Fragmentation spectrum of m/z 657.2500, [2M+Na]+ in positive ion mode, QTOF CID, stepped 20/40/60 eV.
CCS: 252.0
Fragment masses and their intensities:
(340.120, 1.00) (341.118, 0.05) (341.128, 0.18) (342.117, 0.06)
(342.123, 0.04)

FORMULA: C15H19N5OS
